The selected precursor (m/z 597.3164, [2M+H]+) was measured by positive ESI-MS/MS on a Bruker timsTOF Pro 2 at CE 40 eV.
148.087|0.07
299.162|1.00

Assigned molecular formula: C15H18N6O. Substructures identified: amide; pyrrolidine; pyrimidine. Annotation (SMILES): Cc1ncc(C(=O)N2CCCC2c2ccc(N)nn2)c(C)n1. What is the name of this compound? 6-[1-(2,4-dimethylpyrimidine-5-carbonyl)pyrrolidin-2-yl]pyridazin-3-amine.
